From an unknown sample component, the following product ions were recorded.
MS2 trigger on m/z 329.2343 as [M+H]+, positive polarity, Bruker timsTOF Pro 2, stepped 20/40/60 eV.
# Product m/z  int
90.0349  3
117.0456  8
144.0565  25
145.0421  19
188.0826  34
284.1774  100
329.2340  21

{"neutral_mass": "328.2263", "precursor_ion": "C19H29N4O+", "fragments": "284.1774 C17H22N3O+, 188.0826 C10H10N3O+, 144.0565 C8H6N3+", "neutral_losses": "C2H7N (dimethylamine or ethylamine) to 284.1774", "formula": "C19H28N4O", "rdbe": "8", "groups": "amide; tertiary amine; benzene ring; pyrazole", "smiles": "C1CCCC(CN(CCN(C)C)C(=O)c2cccc3cn[nH]c23)C1"}
